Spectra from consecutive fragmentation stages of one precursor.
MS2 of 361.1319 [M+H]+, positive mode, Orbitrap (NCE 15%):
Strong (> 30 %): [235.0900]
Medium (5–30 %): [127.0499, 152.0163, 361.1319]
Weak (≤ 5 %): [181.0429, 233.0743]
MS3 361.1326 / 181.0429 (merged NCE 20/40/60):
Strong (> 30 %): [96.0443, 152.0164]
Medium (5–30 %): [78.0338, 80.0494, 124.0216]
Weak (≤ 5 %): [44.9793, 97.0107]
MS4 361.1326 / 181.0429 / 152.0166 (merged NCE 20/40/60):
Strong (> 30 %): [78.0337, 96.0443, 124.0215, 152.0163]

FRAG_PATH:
C17H21N4O3S+, minus C9H12N2O2 gives C8H9N2OS+, minus CH3N gives C7H6NOS+
Formula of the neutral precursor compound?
C17H20N4O3S
Which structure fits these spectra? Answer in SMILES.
COc1cnc(OC2CCN(C(=O)c3cccnc3SC)CC2)nc1
